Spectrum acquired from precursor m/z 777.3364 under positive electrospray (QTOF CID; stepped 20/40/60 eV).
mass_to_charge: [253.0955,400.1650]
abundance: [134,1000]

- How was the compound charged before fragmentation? [2M+Na]+
- what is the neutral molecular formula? C22H23N3O3
- Degrees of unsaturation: 13
- Give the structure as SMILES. c1(Cn2nc(C)cc2C)cccc(C(=O)NC(Cc2ccccc2)C(=O)O)c1
